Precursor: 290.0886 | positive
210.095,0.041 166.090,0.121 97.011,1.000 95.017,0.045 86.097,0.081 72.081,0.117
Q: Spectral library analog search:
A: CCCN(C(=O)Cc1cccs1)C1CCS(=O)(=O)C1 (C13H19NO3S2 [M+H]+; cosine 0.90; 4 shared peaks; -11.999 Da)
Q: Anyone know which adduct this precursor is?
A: [M+H]+
Q: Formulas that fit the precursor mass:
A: C12H19NO3S2 (+2.4 ppm), C13H7N9 (-3.9 ppm), C8H18F2N3O2PS (-4.2 ppm); 35 CHNOPSFCl formulas within 10 ppm
Q: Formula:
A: C12H19NO3S2
Q: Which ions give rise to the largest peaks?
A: 166.090 C6H16NO2S+, 97.011 C5H5S+, 95.017 C2H7O2S+, 86.097 C5H12N+, 72.081 C4H10N+
Q: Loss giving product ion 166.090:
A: C6H4OS
Q: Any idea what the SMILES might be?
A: CCN(C(=O)Cc1cccs1)C(C)CS(C)(=O)=O
Q: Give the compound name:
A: N-ethyl-N-(1-methanesulfonylpropan-2-yl)-2-(thiophen-2-yl)acetamide
Q: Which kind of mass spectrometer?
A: Bruker timsTOF Pro 2
Q: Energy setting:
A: 40 eV
Q: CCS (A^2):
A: 159.8
